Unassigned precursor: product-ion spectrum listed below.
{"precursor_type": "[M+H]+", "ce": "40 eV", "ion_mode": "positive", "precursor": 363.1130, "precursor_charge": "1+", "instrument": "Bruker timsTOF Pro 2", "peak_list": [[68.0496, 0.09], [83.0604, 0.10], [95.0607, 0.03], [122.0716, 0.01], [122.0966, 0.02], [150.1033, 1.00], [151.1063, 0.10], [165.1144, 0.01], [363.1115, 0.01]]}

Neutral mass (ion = [M+H]+): 363.1130 - 1.0073 = 362.1057 Da.
Accurate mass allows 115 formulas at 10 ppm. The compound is C16H18N4O4S (+2.3 ppm, 10 rings plus double bonds).
Working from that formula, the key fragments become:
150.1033 C8H12N3+, loss of C8H7NO4S
68.0496 C4H6N+, loss of C12H13N3O4S
Fragments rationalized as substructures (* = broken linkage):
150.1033 *C1CCCn2nc(CC)nc21
The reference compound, CCc1nc2n(n1)CCCC2NS(=O)(=O)c1ccc2c(c1)C(=O)OC2, has the formula C16H18N4O4S.
Exact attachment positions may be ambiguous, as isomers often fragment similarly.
